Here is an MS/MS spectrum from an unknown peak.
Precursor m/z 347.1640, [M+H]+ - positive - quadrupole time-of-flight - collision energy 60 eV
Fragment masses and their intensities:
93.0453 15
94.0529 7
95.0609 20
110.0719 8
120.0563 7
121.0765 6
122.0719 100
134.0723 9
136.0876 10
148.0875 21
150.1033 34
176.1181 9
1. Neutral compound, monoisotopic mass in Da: 346.1560
2. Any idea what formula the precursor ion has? C18H24ClN4O+
3. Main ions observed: 150.1033 C8H12N3+, 148.0875 C8H10N3+, 122.0719 C6H8N3+
4. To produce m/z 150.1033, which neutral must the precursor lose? C10H12ClNO
5. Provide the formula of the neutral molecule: C18H23ClN4O
6. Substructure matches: tertiary amine, aniline nitrogen, benzene ring, aryl chloride
7. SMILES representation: Cc1ccc(N2CCCN(CCOc3ccccc3Cl)CC2)nn1
